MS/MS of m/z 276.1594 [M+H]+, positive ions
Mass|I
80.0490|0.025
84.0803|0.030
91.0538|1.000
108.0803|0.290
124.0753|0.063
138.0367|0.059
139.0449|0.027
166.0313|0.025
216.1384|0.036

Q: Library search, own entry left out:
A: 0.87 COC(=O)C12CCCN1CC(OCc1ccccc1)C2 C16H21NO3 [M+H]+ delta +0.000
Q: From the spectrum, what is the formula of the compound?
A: C13H22FNO4
Q: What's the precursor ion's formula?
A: C13H23FNO4+
Q: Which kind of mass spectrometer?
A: Orbitrap ID-X
Q: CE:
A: 60% (normalized)
